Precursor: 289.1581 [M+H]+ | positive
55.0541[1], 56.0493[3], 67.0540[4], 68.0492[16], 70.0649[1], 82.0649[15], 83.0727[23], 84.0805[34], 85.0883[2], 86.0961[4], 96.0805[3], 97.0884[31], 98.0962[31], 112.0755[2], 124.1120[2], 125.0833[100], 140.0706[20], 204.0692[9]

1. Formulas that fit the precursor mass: C13H24N2O3S (+0.2 ppm), C13H21F5O (-1.5 ppm), C16H20F4 (+2.5 ppm), C14H17FN6 (+3.3 ppm); 9 CHNOPSFCl formulas within 5 ppm
2. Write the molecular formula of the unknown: C13H24N2O3S
3. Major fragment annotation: 125.0833 C7H11NO+; 98.0962 C6H12N+; 97.0884 C6H11N+; 84.0805 C5H10N+; 83.0727 C5H9N+
4. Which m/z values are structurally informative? 84.0805 = tetrahydropyridinium (piperidine type)
5. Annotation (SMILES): CS(=O)(=O)CC(=O)N1CCCC1CN1CCCCC1
6. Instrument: Orbitrap ID-X
7. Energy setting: NCE 60%
